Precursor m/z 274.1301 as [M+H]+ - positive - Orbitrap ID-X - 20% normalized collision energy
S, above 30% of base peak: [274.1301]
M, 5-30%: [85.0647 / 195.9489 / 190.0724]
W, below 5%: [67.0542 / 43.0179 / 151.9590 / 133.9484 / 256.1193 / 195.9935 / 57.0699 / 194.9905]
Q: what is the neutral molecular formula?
C13H15N5O2
Major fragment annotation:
256.1193 C13H14N5O+, 190.0724 C8H8N5O+, 85.0647 C5H9O+, 67.0542 C5H7+, 43.0179 C2H3O+
Neutral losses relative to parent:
H2O (water) to 256.1193
Do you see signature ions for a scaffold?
57.0699 = butyl cation
Predicted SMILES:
O=C(Nc1cnn(CC2CCCO2)c1)c1cnccn1
